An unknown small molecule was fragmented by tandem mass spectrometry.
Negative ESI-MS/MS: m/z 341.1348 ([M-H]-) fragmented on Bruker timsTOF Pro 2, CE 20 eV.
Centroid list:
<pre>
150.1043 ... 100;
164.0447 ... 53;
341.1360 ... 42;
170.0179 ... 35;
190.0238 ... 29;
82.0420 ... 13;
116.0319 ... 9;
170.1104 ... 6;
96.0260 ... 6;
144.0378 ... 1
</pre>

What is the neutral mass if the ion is [M-H]-? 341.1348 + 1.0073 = 342.1421 Da.
Only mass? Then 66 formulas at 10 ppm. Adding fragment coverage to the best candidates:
C18H27ClO2S +0.1 ppm, 100%
C16H21ClF2N4 -0.6 ppm, 100%
C14H17F3N6O +1.4 ppm, 100%
C17H16F2N6 +4.8 ppm, 100%
Explained-intensity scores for C14H17F3N6O and C17H16F2N6 are indistinguishable; the molecular formula is C14H17F3N6O (+1.4 ppm, RDBE 8).
Top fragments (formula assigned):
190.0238 C6H3F3N3O-, loss of C8H13N3
170.0179 C6H2F2N3O-, loss of C8H14FN3
164.0447 C5H5F3N3-, loss of C9H11N3O
116.0319 C5H4F2N-, loss of C9H12FN5O
Portions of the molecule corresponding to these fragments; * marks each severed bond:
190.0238 *C(=O)Nc1ccn(CC(F)(F)F)n1
164.0447 *Nc1ccn(CC(F)(F)F)n1
In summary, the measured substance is CC(C1CC1)n1nccc1NC(=O)Nc1ccn(CC(F)(F)F)n1, of composition C14H17F3N6O.
